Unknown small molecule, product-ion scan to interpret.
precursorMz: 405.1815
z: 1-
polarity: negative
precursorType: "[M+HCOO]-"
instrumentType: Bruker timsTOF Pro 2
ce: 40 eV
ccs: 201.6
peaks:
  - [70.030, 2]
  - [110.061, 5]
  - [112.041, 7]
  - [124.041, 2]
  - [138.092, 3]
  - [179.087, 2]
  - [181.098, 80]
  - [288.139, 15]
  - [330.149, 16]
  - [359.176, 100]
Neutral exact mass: 360.1838. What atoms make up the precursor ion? C24H25N2O4-. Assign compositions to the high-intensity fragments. 359.176 C23H23N2O2-, 330.149 C22H20NO2-, 288.139 C20H18NO-, 181.098 C9H13N2O2-, 112.041 C5H6NO2-. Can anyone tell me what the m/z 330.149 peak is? C22H20NO2-. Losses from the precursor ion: CH2O2 (formic acid from the adduct) to 359.176. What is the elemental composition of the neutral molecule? C23H24N2O2. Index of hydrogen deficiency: 13. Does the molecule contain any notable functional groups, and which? amide, lactam, benzene ring. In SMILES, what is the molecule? O=C1CCC(C(=O)NCC2CC3c4ccccc4C2c2ccccc23)CN1.
